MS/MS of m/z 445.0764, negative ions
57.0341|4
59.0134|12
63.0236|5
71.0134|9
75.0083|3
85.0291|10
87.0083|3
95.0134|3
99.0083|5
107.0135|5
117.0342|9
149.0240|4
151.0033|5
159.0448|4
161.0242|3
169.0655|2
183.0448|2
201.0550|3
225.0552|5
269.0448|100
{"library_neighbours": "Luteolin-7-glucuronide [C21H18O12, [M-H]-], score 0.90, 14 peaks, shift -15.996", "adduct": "[M-H]-", "neutral_mass": "446.0849", "formula": "C21H18O11", "class": "Flavonoid glycosides", "np_class": "Shikimates and Phenylpropanoids > Flavonoids", "smiles": "O=C(O)C1OC(Oc2cc(O)c3c(=O)cc(-c4ccc(O)cc4)oc3c2)C(O)C(O)C1O", "name": "apigenin-7-O-glucuronide", "reported_from": "Tanacetum parthenium, Scutellaria baicalensis, Scutellaria albida, Salvia fruticosa, among others", "instrument": "Orbitrap ID-X", "collision_energy": "60% (normalized)"}
